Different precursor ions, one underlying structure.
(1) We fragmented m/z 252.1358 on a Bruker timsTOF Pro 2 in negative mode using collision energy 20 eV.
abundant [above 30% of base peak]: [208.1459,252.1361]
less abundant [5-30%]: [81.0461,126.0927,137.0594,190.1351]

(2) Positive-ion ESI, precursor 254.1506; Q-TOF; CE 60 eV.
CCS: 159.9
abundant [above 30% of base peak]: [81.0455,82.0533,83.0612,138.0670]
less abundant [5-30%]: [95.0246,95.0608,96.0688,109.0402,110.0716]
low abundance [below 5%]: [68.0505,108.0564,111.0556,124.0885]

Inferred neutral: 253.1431 from 252.1358 as [M-H]-, 253.1433 from 254.1506 as [M+H]+
Formula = C12H19N3O3
Fragments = from the [M-H]- precursor, 208.1459 C11H18N3O-, 190.1351 C11H16N3-, 137.0594 C8H9O2-, 126.0927 C7H12NO-, 81.0461 C4H5N2-
Name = 2-[N-(2,2-dimethylpropyl)-1-(1-methyl-1H-imidazol-5-yl)formamido]acetic acid
Smiles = n1cc(C(=O)N(CC(=O)O)CC(C)(C)C)n(C)c1
